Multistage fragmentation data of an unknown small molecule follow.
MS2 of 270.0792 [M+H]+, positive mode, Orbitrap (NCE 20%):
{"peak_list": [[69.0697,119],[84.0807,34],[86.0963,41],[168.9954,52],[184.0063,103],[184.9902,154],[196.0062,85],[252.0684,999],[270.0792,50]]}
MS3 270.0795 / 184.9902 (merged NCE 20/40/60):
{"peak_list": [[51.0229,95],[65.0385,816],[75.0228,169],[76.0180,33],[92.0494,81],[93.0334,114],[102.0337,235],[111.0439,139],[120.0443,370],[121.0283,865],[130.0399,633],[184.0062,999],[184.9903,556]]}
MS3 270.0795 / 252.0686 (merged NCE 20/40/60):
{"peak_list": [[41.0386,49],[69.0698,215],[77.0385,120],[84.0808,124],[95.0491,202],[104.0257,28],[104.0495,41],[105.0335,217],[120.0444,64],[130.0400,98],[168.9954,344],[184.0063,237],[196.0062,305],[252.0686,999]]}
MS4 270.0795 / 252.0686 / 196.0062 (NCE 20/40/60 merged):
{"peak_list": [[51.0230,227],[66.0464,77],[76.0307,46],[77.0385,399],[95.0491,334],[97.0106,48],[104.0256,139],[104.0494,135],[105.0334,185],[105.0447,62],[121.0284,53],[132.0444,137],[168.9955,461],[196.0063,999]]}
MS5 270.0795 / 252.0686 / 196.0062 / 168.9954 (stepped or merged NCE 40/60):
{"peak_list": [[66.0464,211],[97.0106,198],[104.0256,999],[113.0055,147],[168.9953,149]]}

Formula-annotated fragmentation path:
C12H16NO4S+, minus C5H11N gives C7H5O4S+
C12H16NO4S+, minus H2O gives C12H14NO3S+, minus C4H8 gives C8H6NO3S+, minus CHN gives C7H5O3S+
FORMULA	C12H15NO4S
SMILES	C1CCCN(S(=O)(=O)c2ccccc2C(=O)O)C1
NAME	2-(piperidin-1-ylsulfonyl)benzoic acid
